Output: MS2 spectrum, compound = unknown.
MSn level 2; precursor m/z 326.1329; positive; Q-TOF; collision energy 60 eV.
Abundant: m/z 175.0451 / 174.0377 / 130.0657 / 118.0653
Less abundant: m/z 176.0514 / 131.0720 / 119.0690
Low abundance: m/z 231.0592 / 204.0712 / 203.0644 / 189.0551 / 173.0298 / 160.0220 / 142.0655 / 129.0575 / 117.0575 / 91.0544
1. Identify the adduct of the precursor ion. [M+H]+
2. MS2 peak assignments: 175.0451 C10H9NS+; 174.0377 C10H8NS+; 91.0544 C7H7+
3. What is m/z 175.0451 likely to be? C10H9NS+
4. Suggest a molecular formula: C18H19N3OS
5. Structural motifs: amide; nitrile; pyridine; thiophene
6. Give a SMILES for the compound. Cc1cnccc1-c1ccc(C(=O)NCC2(C#N)CCCC2)s1
